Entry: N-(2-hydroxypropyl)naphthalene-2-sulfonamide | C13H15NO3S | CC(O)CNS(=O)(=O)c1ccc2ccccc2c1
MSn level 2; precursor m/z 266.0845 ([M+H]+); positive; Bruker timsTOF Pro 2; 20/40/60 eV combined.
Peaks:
mz = [77.0405,101.0360,126.0458,127.0545,191.0126,191.0175]
y = [0.08,0.03,0.05,1.00,0.07,0.15]
